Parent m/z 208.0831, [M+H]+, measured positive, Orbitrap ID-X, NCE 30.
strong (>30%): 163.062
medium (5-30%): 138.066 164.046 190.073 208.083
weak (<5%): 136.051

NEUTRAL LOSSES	H2O (water) to 190.073
FORMULA	C8H9N5O2
GROUPS	carboxylic acid, pyrazole
SMILES	Cc1nn(C)c(-n2cncn2)c1C(=O)O
NAME	1,3-dimethyl-5-(1H-1,2,4-triazol-1-yl)-1H-pyrazole-4-carboxylic acid
